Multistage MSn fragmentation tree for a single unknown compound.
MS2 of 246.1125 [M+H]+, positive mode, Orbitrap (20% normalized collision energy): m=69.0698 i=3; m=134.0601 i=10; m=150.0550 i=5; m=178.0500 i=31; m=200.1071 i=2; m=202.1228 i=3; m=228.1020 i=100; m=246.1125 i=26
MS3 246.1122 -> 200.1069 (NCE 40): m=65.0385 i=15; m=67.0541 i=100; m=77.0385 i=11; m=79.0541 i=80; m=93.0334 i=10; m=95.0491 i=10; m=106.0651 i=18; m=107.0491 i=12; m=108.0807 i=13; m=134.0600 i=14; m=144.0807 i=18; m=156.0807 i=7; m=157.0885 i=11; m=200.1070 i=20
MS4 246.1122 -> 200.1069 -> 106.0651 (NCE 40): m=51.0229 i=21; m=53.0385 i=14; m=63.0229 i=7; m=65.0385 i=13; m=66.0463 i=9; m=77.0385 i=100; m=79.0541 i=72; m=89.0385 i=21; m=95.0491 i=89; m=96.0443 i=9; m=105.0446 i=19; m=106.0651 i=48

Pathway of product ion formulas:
C14H16NO3+ -(CH2O2)-> C13H14NO+ -(C6H6O)-> C7H8N+
FORMULA	C14H15NO3
SMILES	Cc1ccc(NC(=O)C2CC=CC2)cc1C(=O)O
